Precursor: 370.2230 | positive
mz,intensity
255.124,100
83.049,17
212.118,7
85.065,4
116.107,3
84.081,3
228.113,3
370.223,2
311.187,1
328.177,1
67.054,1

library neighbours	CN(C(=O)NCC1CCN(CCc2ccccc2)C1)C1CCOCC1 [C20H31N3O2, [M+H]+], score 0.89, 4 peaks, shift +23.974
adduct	[M+H]+
formula	C20H27N5O2
smiles	CN(C(=O)N1CCC(c2nc(-c3ccccc3)n[nH]2)CC1)C1CCOCC1
instrument	Orbitrap ID-X
collision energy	NCE 30
